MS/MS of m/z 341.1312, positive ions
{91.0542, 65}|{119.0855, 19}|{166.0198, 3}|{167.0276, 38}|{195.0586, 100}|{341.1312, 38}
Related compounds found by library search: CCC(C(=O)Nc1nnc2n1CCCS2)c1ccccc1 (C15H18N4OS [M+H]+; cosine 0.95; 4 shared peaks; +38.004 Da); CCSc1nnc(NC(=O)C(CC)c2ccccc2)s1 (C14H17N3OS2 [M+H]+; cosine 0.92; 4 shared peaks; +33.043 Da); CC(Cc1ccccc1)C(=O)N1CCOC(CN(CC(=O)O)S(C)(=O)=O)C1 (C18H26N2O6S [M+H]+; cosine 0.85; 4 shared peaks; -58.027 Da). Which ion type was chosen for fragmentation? [M+H]+. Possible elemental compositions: C11H24N4O4S2 (+0.1 ppm), C19H20N2O2S (-1.8 ppm), C21H21ClO2 (+2.7 ppm); 35 CHNOPSFCl formulas within 5 ppm. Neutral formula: C19H20N2O2S. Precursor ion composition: C19H21N2O2S+. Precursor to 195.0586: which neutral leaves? C10H10O. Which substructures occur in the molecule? amide, benzene ring, thiazole. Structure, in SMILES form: CCOc1ccc2nc(NC(=O)C(CC)c3ccccc3)sc2c1. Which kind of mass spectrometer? Orbitrap ID-X. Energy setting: NCE 20/30/60 merged.
